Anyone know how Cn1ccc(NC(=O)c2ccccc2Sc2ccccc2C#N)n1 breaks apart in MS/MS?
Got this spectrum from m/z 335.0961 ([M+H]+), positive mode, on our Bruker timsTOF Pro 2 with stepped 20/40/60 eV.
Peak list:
Faint [<5%]:
177.0580,211.0298
Moderate [5-30%]:
139.0548,183.0269,209.0299,240.0307,317.0857,335.0967
Intense [>30%]:
238.0327
